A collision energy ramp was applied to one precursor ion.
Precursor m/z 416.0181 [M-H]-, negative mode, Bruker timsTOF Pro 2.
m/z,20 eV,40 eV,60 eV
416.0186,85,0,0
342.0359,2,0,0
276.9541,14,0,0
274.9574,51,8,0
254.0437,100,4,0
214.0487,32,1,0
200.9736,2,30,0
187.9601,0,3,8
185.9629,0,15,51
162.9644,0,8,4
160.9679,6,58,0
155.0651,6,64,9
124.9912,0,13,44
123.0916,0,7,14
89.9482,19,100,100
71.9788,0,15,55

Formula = C15H17Cl2N5OS2
Smiles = O=C(CSc1nnc(NC2CCCCC2)s1)Nc1ncc(Cl)cc1Cl
